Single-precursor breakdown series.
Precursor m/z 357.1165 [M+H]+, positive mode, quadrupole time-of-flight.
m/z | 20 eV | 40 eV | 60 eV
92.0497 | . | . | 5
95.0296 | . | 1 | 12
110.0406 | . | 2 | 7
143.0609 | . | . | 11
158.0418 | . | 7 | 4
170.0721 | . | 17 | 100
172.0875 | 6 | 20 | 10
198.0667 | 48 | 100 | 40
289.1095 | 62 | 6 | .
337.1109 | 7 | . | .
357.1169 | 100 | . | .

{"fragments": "198.0667 C11H8N3O+, 95.0296 C6H4F+", "formula": "C18H14F2N4O2", "smiles": "O=C(Nc1cccc(OC(F)F)c1)c1ccc(Nc2ncccn2)cc1", "name": "N-[3-(difluoromethoxy)phenyl]-4-[(pyrimidin-2-yl)amino]benzamide"}
